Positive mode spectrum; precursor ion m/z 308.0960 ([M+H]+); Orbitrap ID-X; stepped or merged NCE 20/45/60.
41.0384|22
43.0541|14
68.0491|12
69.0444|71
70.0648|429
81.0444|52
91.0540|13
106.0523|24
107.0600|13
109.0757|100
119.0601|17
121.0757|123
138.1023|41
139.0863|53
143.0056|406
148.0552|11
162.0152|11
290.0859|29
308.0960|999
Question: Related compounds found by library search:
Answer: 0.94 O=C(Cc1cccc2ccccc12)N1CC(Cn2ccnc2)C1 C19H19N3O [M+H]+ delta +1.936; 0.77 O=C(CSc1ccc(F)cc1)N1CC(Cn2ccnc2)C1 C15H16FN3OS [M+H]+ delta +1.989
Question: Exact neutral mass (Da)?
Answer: 307.0888
Question: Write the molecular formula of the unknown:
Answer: C15H15ClFN3O
Question: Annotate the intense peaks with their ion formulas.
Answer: 143.0056 C7H5ClF+; 121.0757 C7H9N2+; 109.0757 C6H9N2+; 70.0648 C4H8N+; 69.0444 C3H5N2+
Question: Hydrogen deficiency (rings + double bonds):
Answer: 9
Question: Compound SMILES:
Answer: c1(F)cccc(Cl)c1CC(=O)N1CC(Cn2ccnc2)C1
